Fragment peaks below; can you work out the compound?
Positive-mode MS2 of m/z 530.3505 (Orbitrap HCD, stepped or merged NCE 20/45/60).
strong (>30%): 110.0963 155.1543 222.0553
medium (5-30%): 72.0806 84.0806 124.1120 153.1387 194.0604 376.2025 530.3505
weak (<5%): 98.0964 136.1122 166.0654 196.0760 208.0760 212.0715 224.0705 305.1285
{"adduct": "[M+H]+", "formula": "C32H43N5O2", "smiles": "O=C(c1ccc(C(=O)N2CCC(N3CCCC3)CC2)c(Nc2ccccc2)c1)N1CCC(N2CCCC2)CC1"}
